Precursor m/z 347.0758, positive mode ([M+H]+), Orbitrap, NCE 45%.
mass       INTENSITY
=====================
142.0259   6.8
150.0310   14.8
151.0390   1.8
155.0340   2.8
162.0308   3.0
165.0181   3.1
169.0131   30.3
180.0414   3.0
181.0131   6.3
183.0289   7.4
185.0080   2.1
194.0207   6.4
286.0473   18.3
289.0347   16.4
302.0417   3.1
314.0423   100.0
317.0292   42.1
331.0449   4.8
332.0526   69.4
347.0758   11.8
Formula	C17H14O8
Name	Ganhuangenin
Smiles	COc1c(O)ccc(O)c1-c1cc(=O)c2c(O)cc(O)c(OC)c2o1
